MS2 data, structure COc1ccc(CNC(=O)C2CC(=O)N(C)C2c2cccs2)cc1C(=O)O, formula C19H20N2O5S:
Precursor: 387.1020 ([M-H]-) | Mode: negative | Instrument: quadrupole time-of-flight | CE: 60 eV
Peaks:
>30%	123.028 131.038 146.061 180.050
5-30%	89.040 96.009 96.046 118.030 120.045 122.020 149.007 165.026 178.034 187.050 191.004
<5%	116.051 132.048 140.019 164.018 179.043
